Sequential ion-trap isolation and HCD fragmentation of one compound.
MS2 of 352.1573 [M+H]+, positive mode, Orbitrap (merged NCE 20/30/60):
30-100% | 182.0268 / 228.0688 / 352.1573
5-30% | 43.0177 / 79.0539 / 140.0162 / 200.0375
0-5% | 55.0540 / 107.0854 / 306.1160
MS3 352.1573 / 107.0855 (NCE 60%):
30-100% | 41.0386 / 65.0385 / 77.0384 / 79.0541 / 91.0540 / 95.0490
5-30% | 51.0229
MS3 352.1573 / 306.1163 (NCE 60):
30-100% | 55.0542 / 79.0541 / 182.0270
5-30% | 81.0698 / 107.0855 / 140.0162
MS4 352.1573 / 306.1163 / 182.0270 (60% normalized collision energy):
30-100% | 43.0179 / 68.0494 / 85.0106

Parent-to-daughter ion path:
C18H26NO4S+, minus C10H15NO4S gives C8H11+
C18H26NO4S+, minus C2H6O gives C16H20NO3S+, minus C8H12O gives C8H8NO2S+
- Top-ranked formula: C18H25NO4S
- Annotation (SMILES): CCOC(=O)c1c(NC(=O)CCC2CCCC2)sc(C(C)=O)c1C
